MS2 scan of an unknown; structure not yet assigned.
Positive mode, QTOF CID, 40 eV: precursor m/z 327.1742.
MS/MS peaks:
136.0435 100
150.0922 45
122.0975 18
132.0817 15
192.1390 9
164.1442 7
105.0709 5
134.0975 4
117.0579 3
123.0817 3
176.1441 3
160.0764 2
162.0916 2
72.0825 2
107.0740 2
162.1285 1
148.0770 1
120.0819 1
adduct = [M+H]+
neutral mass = 326.1664
formula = C16H26N2O3S
rdbe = 5
smiles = CCS(=O)(=O)N(C)CC(=O)N(c1cc(C)ccc1C)C(C)C
